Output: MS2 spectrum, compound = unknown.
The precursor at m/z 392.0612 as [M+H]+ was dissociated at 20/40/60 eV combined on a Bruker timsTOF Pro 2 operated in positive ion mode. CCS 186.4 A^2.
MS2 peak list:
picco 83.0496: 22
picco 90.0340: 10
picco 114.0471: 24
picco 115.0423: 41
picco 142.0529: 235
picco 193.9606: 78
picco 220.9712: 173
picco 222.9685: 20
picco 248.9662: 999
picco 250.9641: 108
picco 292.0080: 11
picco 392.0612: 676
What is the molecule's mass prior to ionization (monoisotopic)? 391.0532. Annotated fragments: 248.9662 C10H6BrN2O+; 220.9712 C9H6BrN2+; 142.0529 C9H6N2+; 115.0423 C8H5N+. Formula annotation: C17H18BrN3O3. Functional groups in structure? amide; benzene ring; morpholine; pyrazole; aryl bromide. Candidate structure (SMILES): O=C(c1ccc(-n2cc(Br)cn2)cc1)N1CCOCC12CCOC2. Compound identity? 6-[4-(4-bromo-1H-pyrazol-1-yl)benzoyl]-2,9-dioxa-6-azaspiro[4.5]decane.
